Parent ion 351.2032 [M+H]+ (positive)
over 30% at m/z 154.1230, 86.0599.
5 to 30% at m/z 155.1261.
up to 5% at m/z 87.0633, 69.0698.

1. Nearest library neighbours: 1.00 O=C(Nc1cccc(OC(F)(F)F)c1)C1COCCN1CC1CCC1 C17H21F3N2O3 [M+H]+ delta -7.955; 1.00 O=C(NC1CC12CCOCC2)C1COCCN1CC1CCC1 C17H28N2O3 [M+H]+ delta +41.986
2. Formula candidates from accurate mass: C17H26N4O4 (+1.5 ppm), C14H27FN4O5 (-1.8 ppm), C18H22N8 (-2.3 ppm), C15H23FN8O (-5.6 ppm), C17H29ClF2N2O (+6.5 ppm); 33 CHNOPSFCl formulas within 10 ppm
3. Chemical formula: C17H26N4O4
4. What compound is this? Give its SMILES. N1(CC2CCC2)CCOCC1C(=O)N1CC(OCc2nc(C)no2)C1
5. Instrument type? Bruker timsTOF Pro 2
6. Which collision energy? 40 eV
7. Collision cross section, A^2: 183.0
